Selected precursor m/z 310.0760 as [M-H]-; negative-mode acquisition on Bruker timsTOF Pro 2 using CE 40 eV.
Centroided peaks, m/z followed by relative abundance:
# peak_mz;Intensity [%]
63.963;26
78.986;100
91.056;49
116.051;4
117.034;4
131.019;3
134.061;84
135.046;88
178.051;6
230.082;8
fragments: 230.082 C13H12NO3-; 178.051 C9H8NO3-; 135.046 C8H7O2-; 134.061 C8H8NO-; 116.051 C8H6N-; 91.056 C7H7-; 78.986 CH3O2S-; 63.963 O2S-
formula: C14H17NO5S
smiles: CC1(NC(=O)Cc2cccc(C(=O)O)c2)CCS(=O)(=O)C1
name: 3-{[(3-methyl-1,1-dioxo-1lambda6-thiolan-3-yl)carbamoyl]methyl}benzoic acid
